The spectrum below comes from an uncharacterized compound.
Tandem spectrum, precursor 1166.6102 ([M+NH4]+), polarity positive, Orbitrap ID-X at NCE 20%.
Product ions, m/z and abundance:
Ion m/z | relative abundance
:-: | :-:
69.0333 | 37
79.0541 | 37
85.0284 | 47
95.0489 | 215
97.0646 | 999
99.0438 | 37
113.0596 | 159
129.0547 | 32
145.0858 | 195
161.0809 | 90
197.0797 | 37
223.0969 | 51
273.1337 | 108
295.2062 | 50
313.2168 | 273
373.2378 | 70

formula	C59H88O22
class	Lipids and lipid-like molecules > Steroids and steroid derivatives > Steroidal glycosides
smiles	COC1CC(OC2CCC3(C)C(=CCC4C3C(OC(C)=O)C(OC(=O)C=Cc3ccccc3)C3(C)C(C(C)O)CCC43O)C2)OC(C)C1OC1CC(OC)C(OC2OC(C)C(OC3OC(CO)C(O)C(O)C3O)C(OC)C2O)C(C)O1
